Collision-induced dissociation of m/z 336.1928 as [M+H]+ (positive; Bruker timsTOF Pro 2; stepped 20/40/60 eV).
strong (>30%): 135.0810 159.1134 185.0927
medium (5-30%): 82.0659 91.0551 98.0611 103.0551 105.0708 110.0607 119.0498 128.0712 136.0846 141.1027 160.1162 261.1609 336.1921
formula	C17H25N3O4
smiles	CNC(=O)CC1CN(C(=O)NCc2ccc(COC)cc2)CC1O
name	rac-(3R,4S)-3-hydroxy-N-{[4-(methoxymethyl)phenyl]methyl}-4-[(methylcarbamoyl)methyl]pyrrolidine-1-carboxamide
